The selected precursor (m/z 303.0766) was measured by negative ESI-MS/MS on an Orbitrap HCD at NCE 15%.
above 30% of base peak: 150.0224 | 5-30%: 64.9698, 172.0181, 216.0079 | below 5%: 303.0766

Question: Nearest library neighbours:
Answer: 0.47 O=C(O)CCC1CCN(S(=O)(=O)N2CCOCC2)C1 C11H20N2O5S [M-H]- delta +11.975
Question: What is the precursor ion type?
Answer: [M-H]-
Question: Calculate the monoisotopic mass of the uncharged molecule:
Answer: 304.0841
Question: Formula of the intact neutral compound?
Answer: C10H16N4O5S
Question: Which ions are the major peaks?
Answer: 216.0079 C6H6N3O4S-, 172.0181 C5H6N3O2S-, 150.0224 C4H8NO3S-, 64.9698 HO2S-
Question: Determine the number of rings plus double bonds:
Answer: 5
Question: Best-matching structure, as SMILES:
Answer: Cn1nccc1C(NS(=O)(=O)N1CCOCC1)C(=O)O
